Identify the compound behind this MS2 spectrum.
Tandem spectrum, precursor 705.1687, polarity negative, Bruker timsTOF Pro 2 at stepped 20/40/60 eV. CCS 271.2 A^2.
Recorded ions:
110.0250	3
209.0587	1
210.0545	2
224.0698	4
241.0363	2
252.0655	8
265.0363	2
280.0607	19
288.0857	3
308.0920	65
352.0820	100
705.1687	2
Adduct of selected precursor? [2M-H]-. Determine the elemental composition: C17H14F3NO4. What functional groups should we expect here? carboxylic acid, amide, benzene ring, furan, trifluoromethyl. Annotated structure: O=C(O)c1coc(C(=O)NC2(c3cccc(C(F)(F)F)c3)CCC2)c1. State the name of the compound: 5-({1-[3-(trifluoromethyl)phenyl]cyclobutyl}carbamoyl)furan-3-carboxylic acid.
